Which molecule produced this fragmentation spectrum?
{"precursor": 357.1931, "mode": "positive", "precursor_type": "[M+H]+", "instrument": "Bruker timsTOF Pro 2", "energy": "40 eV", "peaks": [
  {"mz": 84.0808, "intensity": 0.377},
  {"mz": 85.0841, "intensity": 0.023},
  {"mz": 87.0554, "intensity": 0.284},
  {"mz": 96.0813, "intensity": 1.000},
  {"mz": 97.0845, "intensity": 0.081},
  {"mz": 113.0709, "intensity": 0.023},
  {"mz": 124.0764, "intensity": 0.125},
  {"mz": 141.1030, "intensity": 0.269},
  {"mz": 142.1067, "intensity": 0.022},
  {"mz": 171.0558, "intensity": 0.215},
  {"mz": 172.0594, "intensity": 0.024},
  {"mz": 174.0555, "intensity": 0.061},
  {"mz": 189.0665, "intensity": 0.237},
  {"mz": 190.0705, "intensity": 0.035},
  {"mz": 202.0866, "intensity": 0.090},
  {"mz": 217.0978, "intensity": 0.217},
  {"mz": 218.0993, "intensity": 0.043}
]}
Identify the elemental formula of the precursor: C19H25N4O3+. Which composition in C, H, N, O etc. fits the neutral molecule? C19H24N4O3. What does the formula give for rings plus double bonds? 10. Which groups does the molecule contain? ester; amide; tertiary amine; aniline nitrogen; benzene ring; pyridine; piperidine. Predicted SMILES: CCOC(=O)c1cnc2ccccc2c1NC1CCN(CC(N)=O)CC1. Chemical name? ethyl 4-{[1-(carbamoylmethyl)piperidin-4-yl]amino}quinoline-3-carboxylate.
